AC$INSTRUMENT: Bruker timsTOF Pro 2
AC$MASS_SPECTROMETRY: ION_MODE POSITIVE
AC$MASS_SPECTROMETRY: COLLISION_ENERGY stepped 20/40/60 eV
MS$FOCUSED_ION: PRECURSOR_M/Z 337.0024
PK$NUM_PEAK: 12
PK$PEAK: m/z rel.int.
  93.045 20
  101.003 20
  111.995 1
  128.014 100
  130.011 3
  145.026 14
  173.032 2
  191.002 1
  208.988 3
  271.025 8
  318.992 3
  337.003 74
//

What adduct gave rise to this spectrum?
[M+H]+
Suggest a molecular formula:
C12H8ClF3N2O2S
What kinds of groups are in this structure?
aniline nitrogen, sulfonamide, benzene ring, pyridine, trifluoromethyl, aryl chloride
Name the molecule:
N-(3-chloropyridin-2-yl)-3-(trifluoromethyl)benzene-1-sulfonamide
Putative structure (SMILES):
O=S(=O)(Nc1ncccc1Cl)c1cccc(C(F)(F)F)c1
